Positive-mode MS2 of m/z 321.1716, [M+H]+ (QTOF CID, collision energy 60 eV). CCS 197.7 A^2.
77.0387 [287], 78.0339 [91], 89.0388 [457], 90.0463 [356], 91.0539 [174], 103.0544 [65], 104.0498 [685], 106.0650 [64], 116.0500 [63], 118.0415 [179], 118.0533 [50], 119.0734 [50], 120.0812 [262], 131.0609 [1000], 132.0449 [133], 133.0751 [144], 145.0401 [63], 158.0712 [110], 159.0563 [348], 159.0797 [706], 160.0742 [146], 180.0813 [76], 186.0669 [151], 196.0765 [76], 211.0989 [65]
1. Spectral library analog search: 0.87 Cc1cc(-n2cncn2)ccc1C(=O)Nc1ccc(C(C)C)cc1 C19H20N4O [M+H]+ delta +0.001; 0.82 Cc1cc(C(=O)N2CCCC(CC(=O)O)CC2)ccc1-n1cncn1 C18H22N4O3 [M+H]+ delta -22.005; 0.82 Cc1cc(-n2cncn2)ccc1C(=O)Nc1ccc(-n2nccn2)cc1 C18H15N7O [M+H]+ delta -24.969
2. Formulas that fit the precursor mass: C16H29FOS2 (-0.2 ppm), C19H20N4O (+1.9 ppm), C16H30ClO2P (-9.0 ppm), C12H25N4O4P (+9.3 ppm); 30 CHNOPSFCl formulas within 10 ppm
3. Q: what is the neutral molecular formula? C19H20N4O
4. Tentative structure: Cc1cc(C(=O)Nc2ccc(C(C)C)cc2)ccc1-n1cncn1
